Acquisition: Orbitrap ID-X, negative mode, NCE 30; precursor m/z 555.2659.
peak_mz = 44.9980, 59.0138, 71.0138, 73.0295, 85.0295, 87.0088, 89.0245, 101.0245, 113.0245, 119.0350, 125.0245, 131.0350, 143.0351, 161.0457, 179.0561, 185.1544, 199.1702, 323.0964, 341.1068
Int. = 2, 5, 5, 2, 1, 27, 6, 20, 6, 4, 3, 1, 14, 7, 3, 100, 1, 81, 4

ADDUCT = [M+HCOO]-
CANDIDATE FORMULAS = C23H42O12 (+0.1 ppm), C22H43ClF4N2O2S (+1.4 ppm), C22H40F2N4O5S (-2.1 ppm), C21H38F3N6O3P (-3.6 ppm), C17H38ClF3N8O4 (+4.0 ppm); 109 CHNOPSFCl formulas within 5 ppm
FORMULA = C23H42O12
PRECURSOR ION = C24H43O14-
FRAGMENTS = 185.1544 C11H21O2-, 161.0457 C6H9O5-, 143.0351 C6H7O4-, 113.0245 C5H5O3-, 101.0245 C4H5O3-, 89.0245 C3H5O3-, 87.0088 C3H3O3-, 71.0138 C3H3O2-
DIAGNOSTIC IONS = 185.1544 = fatty acyl carboxylate 11:0; 113.0245 = hexuronic-acid or hexose ring fragment; 59.0138 = acetate or sugar cross-ring ion
CLASS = Saccharolipids
SMILES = CC(C)CCCCCCCC(=O)OCC1OC(OC2OC(CO)C(O)C(O)C2O)C(O)C(O)C1O
